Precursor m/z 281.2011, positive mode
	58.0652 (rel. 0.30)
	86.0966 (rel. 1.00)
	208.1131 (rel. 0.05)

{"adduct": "[M+H]+", "neutral_mass": "280.1939", "formula": "C19H24N2", "groups": "tertiary amine, aniline nitrogen, benzene ring", "smiles": "CN(C)CCCN1c2ccccc2CCc2ccccc21", "name": "imipramine", "instrument": "Orbitrap ID-X", "collision_energy": "NCE 30"}
